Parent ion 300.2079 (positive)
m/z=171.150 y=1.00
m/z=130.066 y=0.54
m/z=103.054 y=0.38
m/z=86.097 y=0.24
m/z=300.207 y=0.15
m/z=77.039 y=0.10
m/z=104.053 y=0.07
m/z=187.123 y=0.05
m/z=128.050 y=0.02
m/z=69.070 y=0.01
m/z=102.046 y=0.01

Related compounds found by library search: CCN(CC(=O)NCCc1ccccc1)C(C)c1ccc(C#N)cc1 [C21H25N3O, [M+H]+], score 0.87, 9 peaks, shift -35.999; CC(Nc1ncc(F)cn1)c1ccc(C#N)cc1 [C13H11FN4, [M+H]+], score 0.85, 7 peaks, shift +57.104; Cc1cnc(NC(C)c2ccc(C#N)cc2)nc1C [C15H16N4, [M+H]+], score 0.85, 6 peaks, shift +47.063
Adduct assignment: [M+H]+
What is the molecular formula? C18H25N3O
Deduce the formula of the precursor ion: C18H26N3O+
Peak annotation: 171.150 C9H19N2O+, 130.066 C9H8N+, 103.054 C8H7+, 86.097 C5H12N+, 77.039 C6H5+
Name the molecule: 2-{[1-(4-cyanophenyl)ethyl](ethyl)amino}-N-cyclopentylacetamide
Candidate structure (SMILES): C1CCC(NC(=O)CN(CC)C(C)c2ccc(C#N)cc2)C1
Instrument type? Bruker timsTOF Pro 2
Which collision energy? stepped 20/40/60 eV
CCS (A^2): 179.5
